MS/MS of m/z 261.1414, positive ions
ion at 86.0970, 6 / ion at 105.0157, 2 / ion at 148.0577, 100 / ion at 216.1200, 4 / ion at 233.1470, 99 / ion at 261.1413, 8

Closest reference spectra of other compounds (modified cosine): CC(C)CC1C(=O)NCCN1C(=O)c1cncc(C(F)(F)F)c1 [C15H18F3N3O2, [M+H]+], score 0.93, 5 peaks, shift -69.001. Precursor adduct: [M+H]+. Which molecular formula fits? C12H18F2N2O2. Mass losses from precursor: CO (carbon monoxide) to 233.1470; CH3NO (formamide (or NH3 + CO)) to 216.1200. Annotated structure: CC(C)CC1C(=O)NCCN1C(=O)C1CC1(F)F. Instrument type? Bruker timsTOF Pro 2. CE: 20 eV. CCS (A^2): 157.5.
